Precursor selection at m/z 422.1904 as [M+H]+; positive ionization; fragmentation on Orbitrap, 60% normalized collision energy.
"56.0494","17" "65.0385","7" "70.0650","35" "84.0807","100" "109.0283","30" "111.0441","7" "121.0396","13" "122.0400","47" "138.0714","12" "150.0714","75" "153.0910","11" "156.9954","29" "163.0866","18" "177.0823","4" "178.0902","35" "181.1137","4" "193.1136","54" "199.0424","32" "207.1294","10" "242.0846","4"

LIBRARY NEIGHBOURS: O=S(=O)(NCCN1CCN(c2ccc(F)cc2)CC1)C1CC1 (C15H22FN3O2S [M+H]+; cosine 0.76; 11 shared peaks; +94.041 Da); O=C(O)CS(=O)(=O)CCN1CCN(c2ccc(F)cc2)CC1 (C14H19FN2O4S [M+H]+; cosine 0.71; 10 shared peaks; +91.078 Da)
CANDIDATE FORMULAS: C19H30F2NO5P (+0.4 ppm), C14H32ClN3O9 (+1.0 ppm), C21H28FN3O3S (-1.0 ppm), C14H34ClFN5O2PS (-2.9 ppm); 65 CHNOPSFCl formulas within 5 ppm
FORMULA: C21H28FN3O3S
RDBE: 9
SMILES: CCCOc1ccc(S(=O)(=O)NCCN2CCN(c3ccc(F)cc3)CC2)cc1
